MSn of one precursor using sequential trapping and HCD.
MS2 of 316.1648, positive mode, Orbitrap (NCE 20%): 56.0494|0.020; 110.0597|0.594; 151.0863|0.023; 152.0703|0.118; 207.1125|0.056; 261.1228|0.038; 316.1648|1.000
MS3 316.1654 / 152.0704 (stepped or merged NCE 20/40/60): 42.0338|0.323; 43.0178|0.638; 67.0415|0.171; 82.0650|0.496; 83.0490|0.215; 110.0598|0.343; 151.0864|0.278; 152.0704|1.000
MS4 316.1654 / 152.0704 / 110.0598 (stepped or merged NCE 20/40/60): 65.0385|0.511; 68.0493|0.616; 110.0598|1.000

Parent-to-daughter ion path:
C17H22N3O3+, minus C9H12N2O gives C8H10NO2+, minus C2H2O gives C6H8NO+
adduct	[M+H]+
formula	C17H21N3O3
smiles	c1(C)cc(OC2CN(C(=O)CCc3c(C)noc3C)C2)ccn1
